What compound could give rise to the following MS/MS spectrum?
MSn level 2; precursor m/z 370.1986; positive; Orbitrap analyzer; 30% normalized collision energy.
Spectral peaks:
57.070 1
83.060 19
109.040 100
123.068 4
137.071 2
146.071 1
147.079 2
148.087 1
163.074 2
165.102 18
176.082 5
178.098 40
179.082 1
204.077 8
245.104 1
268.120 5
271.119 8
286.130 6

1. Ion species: [M+H]+
2. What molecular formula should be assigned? C18H23N7O2
3. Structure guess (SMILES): COc1ccc(NC(=O)c2cnn(C(C)(C)C)c2C)cc1-n1nnnc1C
